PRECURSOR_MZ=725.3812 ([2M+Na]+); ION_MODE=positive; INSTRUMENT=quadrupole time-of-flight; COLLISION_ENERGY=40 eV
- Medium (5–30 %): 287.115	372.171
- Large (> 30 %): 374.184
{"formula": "C21H25N3O2", "fragments": "374.184 C21H25N3NaO2+, 287.115 C17H16N2NaO+", "rdbe": "11", "groups": "lactam; tertiary amine; aniline nitrogen; benzene ring; morpholine", "name": "3-({2-[(morpholin-4-yl)methyl]phenyl}amino)-1-phenylpyrrolidin-2-one", "smiles": "O=C1C(Nc2ccccc2CN2CCOCC2)CCN1c1ccccc1"}
